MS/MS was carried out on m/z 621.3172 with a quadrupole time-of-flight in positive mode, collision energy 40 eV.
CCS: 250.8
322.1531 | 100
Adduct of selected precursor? [2M+Na]+
Molecule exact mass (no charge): 299.1634
Identify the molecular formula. C17H21N3O2
